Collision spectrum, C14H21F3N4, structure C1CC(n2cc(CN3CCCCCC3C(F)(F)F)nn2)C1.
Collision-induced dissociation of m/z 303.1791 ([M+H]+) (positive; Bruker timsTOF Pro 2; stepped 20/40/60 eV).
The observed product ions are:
peak_mz	Abundance
70.066	0.15
77.039	0.05
79.055	0.14
80.050	0.04
81.070	0.05
93.058	0.06
106.066	0.03
108.081	1.00
136.087	0.04
303.179	0.22
CCS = 168.0
